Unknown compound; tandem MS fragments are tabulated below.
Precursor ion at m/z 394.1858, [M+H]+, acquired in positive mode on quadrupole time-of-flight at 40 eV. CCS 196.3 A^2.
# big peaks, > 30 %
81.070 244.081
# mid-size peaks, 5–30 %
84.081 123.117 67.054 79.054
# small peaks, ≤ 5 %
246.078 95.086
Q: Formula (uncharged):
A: C21H28FNO3S
Q: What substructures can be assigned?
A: amide, benzene ring, piperidine, aryl fluoride
Q: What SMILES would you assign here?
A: O=C(C1CCC2(CCC2)CC1)N1CCC(S(=O)(=O)c2ccc(F)cc2)CC1
